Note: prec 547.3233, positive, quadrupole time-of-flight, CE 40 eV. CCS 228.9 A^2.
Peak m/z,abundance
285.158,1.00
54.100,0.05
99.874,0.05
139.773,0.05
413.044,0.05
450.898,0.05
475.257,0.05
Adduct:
[2M+Na]+
Computed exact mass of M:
262.1681
Best-fit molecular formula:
C15H22N2O2
